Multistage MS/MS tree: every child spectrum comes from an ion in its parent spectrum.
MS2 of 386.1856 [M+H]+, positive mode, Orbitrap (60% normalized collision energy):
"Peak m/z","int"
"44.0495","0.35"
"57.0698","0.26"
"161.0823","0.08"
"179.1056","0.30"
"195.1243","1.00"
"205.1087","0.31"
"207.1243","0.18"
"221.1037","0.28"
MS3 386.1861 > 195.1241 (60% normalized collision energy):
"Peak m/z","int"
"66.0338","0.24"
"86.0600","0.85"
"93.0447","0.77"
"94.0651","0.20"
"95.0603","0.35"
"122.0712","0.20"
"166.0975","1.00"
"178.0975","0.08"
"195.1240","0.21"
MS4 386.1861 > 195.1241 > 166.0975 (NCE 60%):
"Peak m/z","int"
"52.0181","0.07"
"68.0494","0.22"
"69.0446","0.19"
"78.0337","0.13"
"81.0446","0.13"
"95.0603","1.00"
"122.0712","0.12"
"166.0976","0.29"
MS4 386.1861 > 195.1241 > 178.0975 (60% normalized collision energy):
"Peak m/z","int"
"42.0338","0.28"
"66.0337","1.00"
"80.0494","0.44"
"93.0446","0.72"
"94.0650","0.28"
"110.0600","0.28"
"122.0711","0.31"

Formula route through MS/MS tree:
C16H28N5O4S+ -(C7H13NO3S)-> C9H15N4O+ -(CH3N)-> C8H12N3O+
C16H28N5O4S+ -(C7H13NO3S)-> C9H15N4O+ -(H3N)-> C9H12N3O+
1. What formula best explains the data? C16H27N5O4S
2. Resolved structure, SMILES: N(C)(CC(=O)NCc1nccc(N2CCOCC2)n1)S(=O)(=O)CCCC
